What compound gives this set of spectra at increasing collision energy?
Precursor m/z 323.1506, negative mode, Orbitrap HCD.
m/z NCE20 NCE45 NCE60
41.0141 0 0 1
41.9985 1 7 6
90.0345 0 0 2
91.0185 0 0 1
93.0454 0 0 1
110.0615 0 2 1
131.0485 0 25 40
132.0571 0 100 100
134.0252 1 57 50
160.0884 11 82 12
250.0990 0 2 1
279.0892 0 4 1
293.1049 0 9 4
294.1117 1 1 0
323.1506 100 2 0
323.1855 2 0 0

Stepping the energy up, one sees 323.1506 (C18H19N4O2-) lose its lead to 132.0571 (C7H6N3-).
1. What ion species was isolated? [M-H]-
2. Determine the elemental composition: C18H20N4O2
3. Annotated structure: CCOc1cccc(NC(=O)c2cc3cnn(CC)c3nc2C)c1
